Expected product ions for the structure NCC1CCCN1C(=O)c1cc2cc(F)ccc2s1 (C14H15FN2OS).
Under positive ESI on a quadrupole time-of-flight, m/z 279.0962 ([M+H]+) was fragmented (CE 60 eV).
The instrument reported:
dominant (30-100%): 107.030,151.002 [C8H4FS+],178.997 [C9H4FOS+]. minor (0-5%): 84.082 [C5H10N+].
Ion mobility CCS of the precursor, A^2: 166.8
